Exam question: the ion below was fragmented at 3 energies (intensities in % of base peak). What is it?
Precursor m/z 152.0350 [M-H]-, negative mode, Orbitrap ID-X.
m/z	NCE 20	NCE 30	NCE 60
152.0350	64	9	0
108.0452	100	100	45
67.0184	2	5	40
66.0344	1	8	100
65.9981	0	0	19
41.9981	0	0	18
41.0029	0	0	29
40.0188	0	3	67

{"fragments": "108.0452 C6H6NO-", "formula": "C7H7NO3", "name": "4-Aminosalicylic acid", "smiles": "Nc1ccc(C(=O)O)c(O)c1"}
